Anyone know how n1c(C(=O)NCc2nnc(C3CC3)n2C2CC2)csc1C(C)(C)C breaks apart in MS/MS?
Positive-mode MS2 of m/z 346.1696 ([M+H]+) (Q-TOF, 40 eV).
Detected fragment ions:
strong (>30%): 162.1035 168.0485
medium (5-30%): 68.0498 93.0454 94.0658 122.0722 134.0721 147.0798 150.1034 170.0454 346.1696
weak (<5%): 182.1000
